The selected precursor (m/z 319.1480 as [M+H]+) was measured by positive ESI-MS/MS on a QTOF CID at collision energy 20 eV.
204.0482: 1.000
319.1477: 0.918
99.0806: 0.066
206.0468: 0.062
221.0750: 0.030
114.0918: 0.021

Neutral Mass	318.1402
Candidate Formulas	C11H21F3N2O5 (+1.5 ppm), C17H22N2O2S (+1.6 ppm), C15H27O3PS (-3.5 ppm), C14H21ClF2N4 (-4.9 ppm), C9H21ClF2N6O2 (+7.7 ppm); 45 CHNOPSFCl formulas within 10 ppm
Formula	C17H22N2O2S
Groups	methoxy, secondary amine, benzene ring, thiazole
Smiles	c1cc(OC)cc(-c2nc(CNC(C)C3CCCO3)cs2)c1
Name	{[2-(3-methoxyphenyl)-1,3-thiazol-4-yl]methyl}[1-(oxolan-2-yl)ethyl]amine
